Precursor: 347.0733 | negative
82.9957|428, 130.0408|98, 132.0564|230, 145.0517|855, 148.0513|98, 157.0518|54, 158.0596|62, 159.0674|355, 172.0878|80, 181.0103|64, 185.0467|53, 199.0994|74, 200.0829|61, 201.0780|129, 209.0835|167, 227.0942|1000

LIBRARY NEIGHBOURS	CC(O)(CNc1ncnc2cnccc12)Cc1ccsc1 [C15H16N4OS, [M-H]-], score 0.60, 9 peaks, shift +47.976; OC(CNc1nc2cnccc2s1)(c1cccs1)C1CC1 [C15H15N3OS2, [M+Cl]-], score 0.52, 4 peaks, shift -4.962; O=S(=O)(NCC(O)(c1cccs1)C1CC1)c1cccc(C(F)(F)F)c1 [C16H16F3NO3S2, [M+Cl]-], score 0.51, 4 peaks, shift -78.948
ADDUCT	[M+Cl]-
FORMULA	C16H16N4OS
FRAGMENTS	227.0942 C12H11N4O-, 159.0674 C8H7N4-, 145.0517 C7H5N4-, 132.0564 C7H6N3-, 82.9957 C4H3S-
GROUPS	alcohol; pyridine; thiophene; pyrimidine
SMILES	n1cnc2ncccc2c1NCC(O)(c1cccs1)C1CC1
INSTRUMENT	Orbitrap ID-X
COLLISION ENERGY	60% (normalized)
